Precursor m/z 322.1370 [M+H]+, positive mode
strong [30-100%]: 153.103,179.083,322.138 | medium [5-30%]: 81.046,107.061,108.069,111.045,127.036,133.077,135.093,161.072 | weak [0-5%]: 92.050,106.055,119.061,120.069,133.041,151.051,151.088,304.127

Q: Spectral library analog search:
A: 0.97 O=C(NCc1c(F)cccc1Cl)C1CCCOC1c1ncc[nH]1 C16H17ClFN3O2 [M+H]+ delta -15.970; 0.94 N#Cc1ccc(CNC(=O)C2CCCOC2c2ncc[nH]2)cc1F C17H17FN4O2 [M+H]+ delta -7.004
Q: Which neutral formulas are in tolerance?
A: C19H19N3S (-0.8 ppm), C8H19ClF3N7O (+1.7 ppm), C16H17F2N3O2 (+2.6 ppm), C12H24N3O3PS (+6.6 ppm), C15H19N3O5 (-8.6 ppm); 42 CHNOPSFCl formulas within 10 ppm
Q: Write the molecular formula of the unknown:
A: C16H17F2N3O2
Q: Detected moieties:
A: amide; benzene ring; imidazole; aryl fluoride
Q: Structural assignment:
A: O=C(NCc1cc(F)ccc1F)C1CCCOC1c1ncc[nH]1
Q: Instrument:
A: Bruker timsTOF Pro 2
Q: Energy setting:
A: 20/40/60 eV combined
Q: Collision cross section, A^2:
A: 172.6
